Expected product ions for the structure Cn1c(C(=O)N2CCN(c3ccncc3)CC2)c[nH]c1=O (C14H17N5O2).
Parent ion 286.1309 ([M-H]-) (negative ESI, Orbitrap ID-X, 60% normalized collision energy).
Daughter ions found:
**>30%** 41.998 [CNO-] 93.046 [C5H5N2-] 97.041 [C4H5N2O-]
**5-30%** 82.017 108.033 110.012 123.056
**<5%** 69.046 [C3H5N2-] 95.025 [C4H3N2O-] 96.032 107.062 [C6H7N2-] 162.104 [C9H12N3-]
